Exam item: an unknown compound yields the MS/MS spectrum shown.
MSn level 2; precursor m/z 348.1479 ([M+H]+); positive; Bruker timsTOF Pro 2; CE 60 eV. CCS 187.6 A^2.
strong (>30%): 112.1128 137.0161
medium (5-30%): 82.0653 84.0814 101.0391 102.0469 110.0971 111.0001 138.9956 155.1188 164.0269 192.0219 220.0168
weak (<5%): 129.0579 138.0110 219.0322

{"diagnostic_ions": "84.0814 = tetrahydropyridinium (piperidine type)", "formula": "C18H22ClN3O2", "smiles": "CCN1CCC(NC(=O)Cc2coc(-c3ccc(Cl)cc3)n2)CC1"}
